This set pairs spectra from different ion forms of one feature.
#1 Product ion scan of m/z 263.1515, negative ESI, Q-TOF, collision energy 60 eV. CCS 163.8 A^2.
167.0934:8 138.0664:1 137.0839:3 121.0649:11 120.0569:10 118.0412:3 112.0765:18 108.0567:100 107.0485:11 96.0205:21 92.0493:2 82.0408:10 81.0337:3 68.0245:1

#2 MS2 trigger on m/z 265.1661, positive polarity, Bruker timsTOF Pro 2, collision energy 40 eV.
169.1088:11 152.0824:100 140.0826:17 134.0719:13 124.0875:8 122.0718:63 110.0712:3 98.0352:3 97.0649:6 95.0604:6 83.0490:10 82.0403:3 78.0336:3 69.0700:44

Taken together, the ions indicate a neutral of 264.1588 from 263.1515 as [M-H]-, 264.1588 from 265.1661 as [M+H]+.
Q: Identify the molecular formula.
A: C13H20N4O2
Q: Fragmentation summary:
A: from the [M+H]+ precursor, 152.0824 C7H10N3O+, 140.0826 C6H10N3O+, 134.0719 C7H8N3+, 122.0718 C6H8N3+, 69.0700 C5H9+
Q: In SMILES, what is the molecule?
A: C1CCC(C(=O)NCC2CCOC2c2ncn[nH]2)C1
